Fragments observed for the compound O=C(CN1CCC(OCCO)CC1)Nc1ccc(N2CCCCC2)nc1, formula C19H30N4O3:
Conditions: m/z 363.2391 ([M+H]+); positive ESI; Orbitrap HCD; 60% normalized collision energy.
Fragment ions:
large (30-100%): 44.0494 [C2H6N+] / 96.0806 [C6H10N+] / 114.0912 [C6H12NO+] / 158.1175 [C8H16NO2+] / 178.1340 [C10H16N3+] / 190.1340 [C11H16N3+]
medium (5-30%): 98.0963 [C6H12N+] / 176.1183 [C10H14N3+]
